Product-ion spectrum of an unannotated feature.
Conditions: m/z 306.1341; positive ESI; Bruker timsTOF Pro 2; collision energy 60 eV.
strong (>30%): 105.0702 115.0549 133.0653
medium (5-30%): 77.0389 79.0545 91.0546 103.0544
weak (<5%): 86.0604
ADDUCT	[M+H]+
FORMULA	C16H19NO5
GROUPS	carboxylic acid, amide, benzene ring, morpholine
SMILES	O=C(O)C1CN(C(=O)CC2OCCc3ccccc32)CCO1
